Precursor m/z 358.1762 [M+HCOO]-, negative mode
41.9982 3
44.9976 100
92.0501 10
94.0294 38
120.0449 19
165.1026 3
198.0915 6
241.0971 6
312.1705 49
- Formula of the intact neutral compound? C18H23N3O2
- SMILES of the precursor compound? Cc1cccc(CNC(=O)c2ccc(=O)n(CCN(C)C)c2)c1
- Identity: 1-[2-(DIMETHYLAMINO)ETHYL]-N-[(3-METHYLPHENYL)METHYL]-6-OXO-1,6-DIHYDROPYRIDINE-3-CARBOXAMIDE
- MS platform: Orbitrap ID-X, MSn scans merged into one pseudo-MS2
- CE: merged NCE 15/20/40/60
